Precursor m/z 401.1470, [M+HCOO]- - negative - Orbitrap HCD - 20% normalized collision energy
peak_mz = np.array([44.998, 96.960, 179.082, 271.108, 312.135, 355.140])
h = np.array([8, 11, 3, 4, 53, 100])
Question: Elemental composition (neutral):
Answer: C18H20N4O4
Question: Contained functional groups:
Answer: amide, pyridine, pyrrolidine
Question: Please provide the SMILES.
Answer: CC(C)c1cc(C(=O)N2CC3CC2C3c2ocnc2C(N)=O)cc(=O)[nH]1
